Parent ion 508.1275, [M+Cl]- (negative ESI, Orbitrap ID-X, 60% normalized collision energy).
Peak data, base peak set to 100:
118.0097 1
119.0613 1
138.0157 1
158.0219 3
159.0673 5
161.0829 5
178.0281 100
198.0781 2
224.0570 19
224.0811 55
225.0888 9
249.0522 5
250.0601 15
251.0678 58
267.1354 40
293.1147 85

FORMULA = C22H19F4N7O
NAME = AD80
SMILES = CC(C)n1nc(-c2ccc(NC(=O)Nc3cc(C(F)(F)F)ccc3F)cc2)c2c(N)ncnc21
